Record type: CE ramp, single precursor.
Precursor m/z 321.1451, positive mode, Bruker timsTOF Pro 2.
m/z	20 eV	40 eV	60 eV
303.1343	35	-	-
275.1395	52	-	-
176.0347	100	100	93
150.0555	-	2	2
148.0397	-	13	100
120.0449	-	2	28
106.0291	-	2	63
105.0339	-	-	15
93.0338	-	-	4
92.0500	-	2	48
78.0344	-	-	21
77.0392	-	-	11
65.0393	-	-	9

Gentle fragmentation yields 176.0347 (C9H6NO3+) as the main ion, while stronger fragmentation makes 148.0397 (C8H6NO2+) the main ion.
adduct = [M+H]+
fragments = 303.1343 C16H19N2O4+, 275.1395 C15H19N2O3+, 176.0347 C9H6NO3+, 148.0397 C8H6NO2+, 120.0449 C7H6NO+, 106.0291 C6H4NO+, 105.0339 C7H5O+, 92.0500 C6H6N+
formula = C16H20N2O5
smiles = CCC(CC)(CNC(=O)c1ccc2c(c1)OCC(=O)N2)C(=O)O
